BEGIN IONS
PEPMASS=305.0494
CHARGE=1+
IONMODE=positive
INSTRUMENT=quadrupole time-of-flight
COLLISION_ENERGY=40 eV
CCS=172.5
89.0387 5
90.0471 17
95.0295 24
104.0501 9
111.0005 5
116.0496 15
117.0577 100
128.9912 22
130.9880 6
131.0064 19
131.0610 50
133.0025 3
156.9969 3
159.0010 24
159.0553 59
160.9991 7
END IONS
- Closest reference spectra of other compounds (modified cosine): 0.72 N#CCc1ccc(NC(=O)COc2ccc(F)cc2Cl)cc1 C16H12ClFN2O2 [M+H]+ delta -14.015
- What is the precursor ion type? [M+H]+
- Computed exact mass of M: 304.0415
- Which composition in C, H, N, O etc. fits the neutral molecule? C15H10ClFN2O2
- Key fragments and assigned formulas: 159.0553 C9H7N2O+; 159.0010 C7H5ClFO+; 128.9912 C6H3ClF+; 117.0577 C8H7N+; 95.0295 C6H4F+
- Molecular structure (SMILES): N#Cc1ccc(NC(=O)COc2ccc(F)cc2Cl)cc1
